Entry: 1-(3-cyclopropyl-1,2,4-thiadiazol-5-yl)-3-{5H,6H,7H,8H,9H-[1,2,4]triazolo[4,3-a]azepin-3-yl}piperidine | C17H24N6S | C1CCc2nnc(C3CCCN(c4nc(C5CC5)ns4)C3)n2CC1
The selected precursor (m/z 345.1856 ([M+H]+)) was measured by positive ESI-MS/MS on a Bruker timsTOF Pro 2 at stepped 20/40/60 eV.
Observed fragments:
{"ions": {"345.186": [1000, "C17H25N6S+"],"246.172": 76,"219.161": [250, "C12H19N4+"],"204.150": [400, "C12H18N3+"],"190.134": [98, "C11H16N3+"],"164.118": [118, "C9H14N3+"],"149.094": [70, "C8H11N3+"],"148.087": [134, "C8H10N3+"]}}
Collision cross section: 182.4
